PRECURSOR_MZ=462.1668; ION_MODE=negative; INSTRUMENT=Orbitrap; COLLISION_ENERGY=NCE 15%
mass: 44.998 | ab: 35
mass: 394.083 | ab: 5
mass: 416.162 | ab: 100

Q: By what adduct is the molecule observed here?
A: [M+HCOO]-
Q: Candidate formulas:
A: C24H23N3O4 (-0.6 ppm), C21H27ClF3NO2 (+0.9 ppm), C18H24N7O3P (+1.9 ppm), C18H32N3O2PS2 (+3.0 ppm), C12H26F3N9S2 (-4.5 ppm); 67 CHNOPSFCl formulas within 5 ppm
Q: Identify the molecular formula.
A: C24H23N3O4
Q: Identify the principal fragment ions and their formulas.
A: 416.162 C24H22N3O4-
Q: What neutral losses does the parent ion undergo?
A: CH2O2 (formic acid from the adduct) to 416.162
Q: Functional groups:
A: amide, methoxy, benzene ring, furan, pyrazole
Q: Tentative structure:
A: COc1ccc(OC)c(-c2cc(C(=O)NCc3ccc(-c4ccoc4)cc3)n(C)n2)c1
